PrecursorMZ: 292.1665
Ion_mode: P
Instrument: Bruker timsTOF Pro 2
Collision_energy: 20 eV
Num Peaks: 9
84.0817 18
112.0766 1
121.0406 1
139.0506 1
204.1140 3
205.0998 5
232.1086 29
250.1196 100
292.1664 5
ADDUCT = [M+H]+
PRECURSOR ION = C15H22N3O3+
FRAGMENTS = 250.1196 C12H16N3O3+, 232.1086 C12H14N3O2+, 84.0817 C5H10N+
FORMULA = C15H21N3O3
RDBE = 7
GROUPS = amide, lactam, pyridine
SMILES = CC(C)Oc1cccc(C(=O)NC2CCCCNC2=O)n1
